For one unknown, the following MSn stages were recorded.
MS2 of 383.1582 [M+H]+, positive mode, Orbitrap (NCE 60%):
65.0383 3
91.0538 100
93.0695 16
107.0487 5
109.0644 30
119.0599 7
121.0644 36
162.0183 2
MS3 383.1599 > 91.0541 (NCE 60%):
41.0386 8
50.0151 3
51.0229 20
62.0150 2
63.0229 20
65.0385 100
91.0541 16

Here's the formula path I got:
C21H23N2O5+ -(C14H16N2O5)-> C7H7+
Deduce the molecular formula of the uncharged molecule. C21H22N2O5. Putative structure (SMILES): C(C1CCCO1)N(Cc1ccccc1OC)C(=O)c1cccc2[nH]c(=O)oc12.
